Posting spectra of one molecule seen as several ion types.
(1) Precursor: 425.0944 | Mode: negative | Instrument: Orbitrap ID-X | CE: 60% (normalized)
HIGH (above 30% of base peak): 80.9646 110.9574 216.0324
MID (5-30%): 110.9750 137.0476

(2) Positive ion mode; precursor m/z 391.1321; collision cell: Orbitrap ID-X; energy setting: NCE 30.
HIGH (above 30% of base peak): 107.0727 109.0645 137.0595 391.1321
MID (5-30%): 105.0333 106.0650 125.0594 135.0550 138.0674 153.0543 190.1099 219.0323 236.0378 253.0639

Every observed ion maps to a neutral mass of 390.1250 from 425.0944 as [M+Cl]-, 390.1248 from 391.1321 as [M+H]+.
Which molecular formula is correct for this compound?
C19H22N2O5S
Any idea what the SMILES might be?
COc1ccc(OC)c(S(=O)(=O)NCC2CC(=O)N(c3ccccc3)C2)c1
